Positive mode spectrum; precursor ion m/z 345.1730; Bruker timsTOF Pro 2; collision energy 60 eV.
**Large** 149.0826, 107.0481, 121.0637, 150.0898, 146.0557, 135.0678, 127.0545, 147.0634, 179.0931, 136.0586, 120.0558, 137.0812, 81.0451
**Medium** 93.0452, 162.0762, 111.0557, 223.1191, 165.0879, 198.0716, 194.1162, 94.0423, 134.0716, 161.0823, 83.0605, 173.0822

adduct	[M+H]+
neutral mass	344.1649
precursor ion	C18H22FN4O2+
fragments	223.1191 C10H15N4O2+, 179.0931 C8H11N4O+, 149.0826 C7H9N4+, 137.0812 C6H9N4+, 134.0716 C7H8N3+, 127.0545 C10H7+, 120.0558 C6H6N3+, 81.0451 C4H5N2+
formula	C18H21FN4O2
rdbe	10
groups	alcohol, aniline nitrogen, benzene ring, morpholine, pyrrolidine, pyrimidine, aryl fluoride
smiles	OC1CC(c2cccc(F)c2)N(c2ccnc(N3CCOCC3)n2)C1
